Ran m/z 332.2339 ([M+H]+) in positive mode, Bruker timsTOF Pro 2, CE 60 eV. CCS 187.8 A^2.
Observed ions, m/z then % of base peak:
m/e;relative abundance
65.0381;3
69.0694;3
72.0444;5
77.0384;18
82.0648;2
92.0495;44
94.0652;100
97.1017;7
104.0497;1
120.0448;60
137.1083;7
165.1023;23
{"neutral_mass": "331.2260", "diagnostic_ions": "77.0384 = phenyl", "formula": "C19H29N3O2", "smiles": "C1CC(N(C)CC(=O)Nc2cccc(C(=O)NCC)c2)CCC1C"}
